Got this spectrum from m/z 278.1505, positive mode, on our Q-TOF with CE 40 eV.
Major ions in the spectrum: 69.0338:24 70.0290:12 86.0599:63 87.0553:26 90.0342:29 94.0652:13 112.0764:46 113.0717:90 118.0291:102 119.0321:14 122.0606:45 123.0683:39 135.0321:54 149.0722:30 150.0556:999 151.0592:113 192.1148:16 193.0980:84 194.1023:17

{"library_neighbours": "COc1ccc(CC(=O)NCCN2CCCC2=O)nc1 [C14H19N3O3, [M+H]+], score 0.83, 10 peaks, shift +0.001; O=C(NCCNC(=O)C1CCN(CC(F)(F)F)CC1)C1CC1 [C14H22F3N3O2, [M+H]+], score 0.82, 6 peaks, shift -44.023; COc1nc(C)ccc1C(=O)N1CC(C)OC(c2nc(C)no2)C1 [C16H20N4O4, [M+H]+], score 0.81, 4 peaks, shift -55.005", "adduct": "[M+H]+", "candidate_formulas": "C14H19N3O3 (+2.1 ppm), C12H16FN7 (-6.8 ppm), C14H19F4N (-7.7 ppm); 11 CHNOPSFCl formulas within 10 ppm", "formula": "C14H19N3O3", "fragments": "193.0980 C10H13N2O2+, 150.0556 C8H8NO2+, 118.0291 C7H4NO+, 113.0717 C5H9N2O+, 86.0599 C4H8NO+", "smiles": "COc1cc(CC(=O)N2CCNC(=O)CC2C)ccn1"}
